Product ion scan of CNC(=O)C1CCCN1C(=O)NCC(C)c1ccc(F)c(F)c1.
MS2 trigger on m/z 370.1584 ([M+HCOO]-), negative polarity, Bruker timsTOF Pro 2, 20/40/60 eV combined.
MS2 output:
strong (>30%): 324.154 127.088
weak (<5%): 125.070
